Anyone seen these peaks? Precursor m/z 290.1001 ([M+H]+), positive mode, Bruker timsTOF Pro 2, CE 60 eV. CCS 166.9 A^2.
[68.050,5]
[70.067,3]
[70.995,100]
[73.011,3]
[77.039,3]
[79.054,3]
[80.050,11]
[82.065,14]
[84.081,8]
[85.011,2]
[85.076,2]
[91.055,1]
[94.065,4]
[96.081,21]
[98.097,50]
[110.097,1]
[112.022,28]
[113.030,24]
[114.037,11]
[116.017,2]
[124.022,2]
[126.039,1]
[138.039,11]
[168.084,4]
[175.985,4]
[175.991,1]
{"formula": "C11H19N3O2S2", "smiles": "Cc1nc(C)c(S(=O)(=O)N2CCC(CN)CC2)s1"}
